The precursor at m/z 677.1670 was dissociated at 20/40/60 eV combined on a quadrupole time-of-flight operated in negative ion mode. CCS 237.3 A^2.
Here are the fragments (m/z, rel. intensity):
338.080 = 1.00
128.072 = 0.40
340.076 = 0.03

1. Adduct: [2M-H]-
2. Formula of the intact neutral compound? C16H18ClNO5
3. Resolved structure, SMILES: CC1(C(=O)O)CCN(C(=O)Cc2cc(Cl)c3c(c2)OCCO3)C1
4. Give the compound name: 1-[2-(8-chloro-2,3-dihydro-1,4-benzodioxin-6-yl)acetyl]-3-methylpyrrolidine-3-carboxylic acid
